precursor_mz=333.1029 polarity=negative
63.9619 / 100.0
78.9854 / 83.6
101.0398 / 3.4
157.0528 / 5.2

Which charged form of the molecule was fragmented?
[M-H]-
Chemical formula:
C15H18N4O3S
Proposed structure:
c1ccccc1-c1cn(CC(=O)N2CCC(S(C)(=O)=O)C2)nn1
MS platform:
Orbitrap ID-X
CE:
NCE 60
